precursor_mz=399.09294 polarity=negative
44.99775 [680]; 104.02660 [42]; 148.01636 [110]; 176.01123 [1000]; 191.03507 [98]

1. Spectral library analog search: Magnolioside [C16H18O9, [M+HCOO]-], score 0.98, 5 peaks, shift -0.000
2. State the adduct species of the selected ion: [M+HCOO]-
3. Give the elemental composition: C16H18O9
4. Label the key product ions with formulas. 191.03507 C10H7O4-; 176.01123 C9H4O4-; 148.01636 C8H4O3-; 44.99775 CHO2-
5. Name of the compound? Scopolin
6. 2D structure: COc1cc2ccc(=O)oc2cc1OC1OC(CO)C(O)C(O)C1O
7. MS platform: Orbitrap ID-X
8. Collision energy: NCE 60
